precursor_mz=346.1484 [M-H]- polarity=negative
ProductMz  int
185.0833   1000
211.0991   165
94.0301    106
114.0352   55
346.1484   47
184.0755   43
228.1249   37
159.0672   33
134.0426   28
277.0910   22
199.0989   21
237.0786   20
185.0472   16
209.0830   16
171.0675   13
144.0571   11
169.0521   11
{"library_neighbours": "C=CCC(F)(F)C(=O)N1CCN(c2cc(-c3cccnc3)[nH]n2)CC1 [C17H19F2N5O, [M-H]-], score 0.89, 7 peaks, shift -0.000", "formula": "C17H19F2N5O", "fragments": "228.1249 C12H14N5-; 211.0991 C12H11N4-; 185.0833 C10H9N4-; 159.0672 C8H7N4-; 94.0301 C5H4NO-", "rdbe": "10", "smiles": "O=C(C1CC1C(F)F)N1CCN(c2cc(-c3cccnc3)n[nH]2)CC1", "name": "1-[(1S,2S)-2-(difluoromethyl)cyclopropanecarbonyl]-4-[3-(pyridin-3-yl)-1H-pyrazol-5-yl]piperazine", "instrument": "Bruker timsTOF Pro 2", "collision_energy": "40 eV", "ccs": "188.2"}
